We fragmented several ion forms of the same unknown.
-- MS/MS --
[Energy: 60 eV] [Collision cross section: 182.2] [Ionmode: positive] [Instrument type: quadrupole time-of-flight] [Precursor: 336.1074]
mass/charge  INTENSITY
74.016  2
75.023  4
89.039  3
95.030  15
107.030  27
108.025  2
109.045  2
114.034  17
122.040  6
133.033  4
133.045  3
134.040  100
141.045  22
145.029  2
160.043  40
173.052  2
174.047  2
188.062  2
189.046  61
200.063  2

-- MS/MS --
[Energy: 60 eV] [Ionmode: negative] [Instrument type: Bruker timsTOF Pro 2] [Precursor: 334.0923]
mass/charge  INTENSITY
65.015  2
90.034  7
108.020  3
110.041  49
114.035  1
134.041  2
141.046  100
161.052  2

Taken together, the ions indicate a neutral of 335.1001 from 336.1074 as [M+H]+, 335.0996 from 334.0923 as [M-H]-.
Q: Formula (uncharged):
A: C15H12F3N5O
Q: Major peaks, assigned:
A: from the [M+H]+ precursor, 189.046 C10H6FN2O+, 141.045 C6H6FN2O+, 75.023 C6H3+
Q: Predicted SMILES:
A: O=C(Nc1cnn(CC(F)F)c1)c1ccn(-c2ccccc2F)n1
Q: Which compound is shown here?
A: N-[1-(2,2-difluoroethyl)-1H-pyrazol-4-yl]-1-(2-fluorophenyl)-1H-pyrazole-3-carboxamide
